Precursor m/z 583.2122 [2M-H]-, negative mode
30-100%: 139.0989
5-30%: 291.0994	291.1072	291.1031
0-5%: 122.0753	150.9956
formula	C14H17ClN4O
fragments	139.0989 C6H11N4-
smiles	C(CC)(NC(=O)Cc1cccc(Cl)c1)c1nc(C)n[nH]1
instrument	Bruker timsTOF Pro 2
collision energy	40 eV
ccs	231.8
